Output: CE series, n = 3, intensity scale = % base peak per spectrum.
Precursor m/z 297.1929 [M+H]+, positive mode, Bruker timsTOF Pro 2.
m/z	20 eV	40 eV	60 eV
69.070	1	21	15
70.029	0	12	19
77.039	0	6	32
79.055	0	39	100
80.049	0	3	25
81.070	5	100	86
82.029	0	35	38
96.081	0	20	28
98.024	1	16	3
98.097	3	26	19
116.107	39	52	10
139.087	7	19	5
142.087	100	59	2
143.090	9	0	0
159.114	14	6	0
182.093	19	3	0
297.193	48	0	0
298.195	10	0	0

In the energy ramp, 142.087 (C7H12NO2+) starts as the base peak and 79.055 (C6H7+) ends as it.
1. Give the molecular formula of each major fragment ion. 182.093 C8H12N3O2+, 159.114 C7H15N2O2+, 142.087 C7H12NO2+, 139.087 C7H11N2O+, 116.107 C6H14NO+, 98.097 C6H12N+, 98.024 C4H4NO2+, 96.081 C6H10N+
2. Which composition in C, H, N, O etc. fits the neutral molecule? C14H24N4O3
3. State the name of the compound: (3S,4S)-3-(hydroxymethyl)-4-methyl-N-{2-[3-(propan-2-yl)-1,2,4-oxadiazol-5-yl]ethyl}pyrrolidine-1-carboxamide
4. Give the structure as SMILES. CC(C)c1noc(CCNC(=O)N2CC(C)C(CO)C2)n1
